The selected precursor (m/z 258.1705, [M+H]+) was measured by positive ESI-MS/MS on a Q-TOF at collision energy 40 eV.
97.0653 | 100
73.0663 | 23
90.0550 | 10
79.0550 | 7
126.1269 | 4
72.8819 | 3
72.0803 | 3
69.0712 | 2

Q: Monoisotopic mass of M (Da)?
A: 257.1627
Q: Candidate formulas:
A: C13H23NO4 (+2.0 ppm), C14H19N5 (-3.2 ppm), C14H24FNS (+7.3 ppm), C11H20FN5O (-7.6 ppm)
Q: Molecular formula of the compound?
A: C13H23NO4
Q: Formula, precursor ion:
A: C13H24NO4+
Q: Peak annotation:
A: 126.1269 C8H16N+; 97.0653 C6H9O+; 90.0550 C3H8NO2+; 79.0550 C6H7+; 73.0663 C4H9O+
Q: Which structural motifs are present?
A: carboxylic acid; amide
Q: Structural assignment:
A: CCC(C)(CC(=O)O)NC(=O)C(C)OCC1CC1
